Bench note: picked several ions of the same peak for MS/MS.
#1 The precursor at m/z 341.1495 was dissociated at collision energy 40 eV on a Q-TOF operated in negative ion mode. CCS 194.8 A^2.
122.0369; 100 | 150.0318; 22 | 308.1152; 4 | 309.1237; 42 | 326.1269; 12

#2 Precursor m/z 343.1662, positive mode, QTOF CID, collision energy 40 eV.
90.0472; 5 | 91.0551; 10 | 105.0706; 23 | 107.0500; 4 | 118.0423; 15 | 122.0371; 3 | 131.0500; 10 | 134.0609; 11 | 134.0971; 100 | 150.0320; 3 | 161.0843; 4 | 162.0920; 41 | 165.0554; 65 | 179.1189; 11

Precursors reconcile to 342.1568 from 341.1495 as [M-H]-, 342.1589 from 343.1662 as [M+H]+.
Formula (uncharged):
C19H22N2O4
Annotate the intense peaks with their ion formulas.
from the [M+H]+ precursor, 165.0554 C9H9O3+, 162.0920 C10H12NO+, 134.0971 C9H12N+, 118.0423 C8H6O+, 105.0706 C8H9+
What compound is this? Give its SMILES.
COc1cc(C)cc(C(=O)NCc2ccc(C(=O)N(C)C)cc2)c1O
Proposed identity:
N-{[4-(dimethylcarbamoyl)phenyl]methyl}-2-hydroxy-3-methoxy-5-methylbenzamide
